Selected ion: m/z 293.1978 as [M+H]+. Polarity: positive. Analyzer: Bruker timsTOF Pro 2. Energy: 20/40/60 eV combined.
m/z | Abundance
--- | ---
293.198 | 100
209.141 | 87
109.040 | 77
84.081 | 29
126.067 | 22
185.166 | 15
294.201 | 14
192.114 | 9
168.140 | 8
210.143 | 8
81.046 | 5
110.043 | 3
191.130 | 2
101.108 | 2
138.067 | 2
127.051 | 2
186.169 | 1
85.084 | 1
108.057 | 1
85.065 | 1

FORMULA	C15H24N4O2
FRAGMENTS	209.141 C10H17N4O+, 185.166 C10H21N2O+, 126.067 C5H8N3O+, 109.040 C5H5N2O+, 84.081 C5H10N+
RDBE	6
GROUPS	amide, piperidine, imidazole
SMILES	C(C(=O)N1CCC(NC(=O)c2c[nH]c(C)n2)CC1)C(C)C
